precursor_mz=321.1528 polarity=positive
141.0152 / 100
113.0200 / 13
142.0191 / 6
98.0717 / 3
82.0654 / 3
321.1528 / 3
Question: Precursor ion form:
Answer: [M+H]+
Question: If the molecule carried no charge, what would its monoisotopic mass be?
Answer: 320.1449
Question: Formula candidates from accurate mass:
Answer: C15H25FO4S (-0.7 ppm), C16H18F2N4O (+2.0 ppm), C14H23F2N2O2P (-3.1 ppm), C17H27Cl2F (-5.8 ppm), C12H25N4O2PS (+6.1 ppm); 36 CHNOPSFCl formulas within 10 ppm
Question: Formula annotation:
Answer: C16H18F2N4O
Question: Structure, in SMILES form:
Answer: CCn1cnnc1C1CCN(C(=O)c2ccc(F)c(F)c2)CC1
Question: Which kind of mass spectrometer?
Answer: Bruker timsTOF Pro 2
Question: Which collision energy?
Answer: 40 eV
Question: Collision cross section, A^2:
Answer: 172.4
